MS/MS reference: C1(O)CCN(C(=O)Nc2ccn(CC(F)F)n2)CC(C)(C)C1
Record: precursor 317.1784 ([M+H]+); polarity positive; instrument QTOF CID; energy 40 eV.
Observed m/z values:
STRONG [> 30 %]: 126.1285 [C8H16N+]; 174.0479 [C6H6F2N3O+]
MEDIUM [5–30 %]: 84.0809 [C5H10N+]; 109.1016 [C8H13+]; 144.1393 [C8H18NO+]; 152.1073 [C9H14NO+]; 154.0419
WEAK [≤ 5 %]: 81.0701 [C6H9+]; 97.1014 [C7H13+]; 124.1125 [C8H14N+]; 299.1690 [C14H21F2N4O+]
